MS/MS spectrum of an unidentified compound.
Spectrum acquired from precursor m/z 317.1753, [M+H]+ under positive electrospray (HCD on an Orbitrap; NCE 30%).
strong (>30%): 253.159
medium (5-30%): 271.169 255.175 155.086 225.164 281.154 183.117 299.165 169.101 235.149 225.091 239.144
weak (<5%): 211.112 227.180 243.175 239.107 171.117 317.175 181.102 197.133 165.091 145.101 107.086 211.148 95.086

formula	C19H24O4
smiles	C=CC1(C)C=C2C(=O)OC(=O)C3=C(CCCC3(C)C)C2(O)CC1
name	11a-Hydroxy-4,4,9-trimethyl-9-vinyl-1,2,3,4,9,10,11,11a-octahydrodibenzo[c,e]oxepine-5,7-dione
